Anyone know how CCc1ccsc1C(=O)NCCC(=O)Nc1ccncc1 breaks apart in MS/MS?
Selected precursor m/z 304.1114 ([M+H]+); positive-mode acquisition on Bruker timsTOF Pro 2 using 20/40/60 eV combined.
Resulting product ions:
high, over 30%: 95.061 139.022
mid, 5 to 30%: 96.045 111.026 149.072 304.112
low, up to 5%: 78.036 97.011 210.059
